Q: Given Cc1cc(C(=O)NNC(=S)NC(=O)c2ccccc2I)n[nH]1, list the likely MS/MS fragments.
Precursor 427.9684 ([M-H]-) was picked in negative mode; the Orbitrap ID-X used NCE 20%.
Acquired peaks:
strong [30-100%]	126.9043 [I-]	181.0182 [C6H5N4OS-]
medium [5-30%]	149.0461
weak [0-5%]	393.9799
